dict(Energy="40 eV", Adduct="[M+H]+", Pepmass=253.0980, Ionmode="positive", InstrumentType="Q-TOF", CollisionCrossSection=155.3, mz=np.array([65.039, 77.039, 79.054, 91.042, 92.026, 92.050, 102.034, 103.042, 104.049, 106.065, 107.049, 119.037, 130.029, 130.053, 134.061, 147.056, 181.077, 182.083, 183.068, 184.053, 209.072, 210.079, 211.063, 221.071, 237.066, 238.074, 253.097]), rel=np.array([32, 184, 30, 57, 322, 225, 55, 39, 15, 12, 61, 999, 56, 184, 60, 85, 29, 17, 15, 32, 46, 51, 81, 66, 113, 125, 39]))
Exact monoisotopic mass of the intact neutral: 252.0899. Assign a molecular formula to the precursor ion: C15H13N2O2+. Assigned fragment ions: 130.053 C8H6N2+, 92.026 C6H4O+, 77.039 C6H5+. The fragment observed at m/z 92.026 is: C6H4O+. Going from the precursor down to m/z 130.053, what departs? C7H7O2. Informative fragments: 77.039 = phenyl. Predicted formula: C15H12N2O2. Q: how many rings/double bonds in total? 11. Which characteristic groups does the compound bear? methoxy, benzene ring, pyrimidine. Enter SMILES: COc1ccccc1Oc1ncnc2ccccc12. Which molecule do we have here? 4-(2-methoxyphenoxy)quinazoline.
